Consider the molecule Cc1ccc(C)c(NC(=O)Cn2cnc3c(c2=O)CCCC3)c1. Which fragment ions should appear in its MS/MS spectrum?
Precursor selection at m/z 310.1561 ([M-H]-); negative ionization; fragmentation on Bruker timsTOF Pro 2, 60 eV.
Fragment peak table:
m/z = 149.073 | y = 1.00 | ann = C8H9N2O-,
m/z = 121.040 | y = 0.32 | ann = C6H5N2O-,
m/z = 133.075 | y = 0.07 | ann = C8H9N2-,
m/z = 93.044 | y = 0.04 | ann = C5H5N2-,
m/z = 148.062 | y = 0.04 | ann = C8H8N2O-,
m/z = 129.044 | y = 0.04 | ann = C8H5N2-,
m/z = 163.088 | y = 0.02 | ann = C9H11N2O-
Collision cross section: 182.9
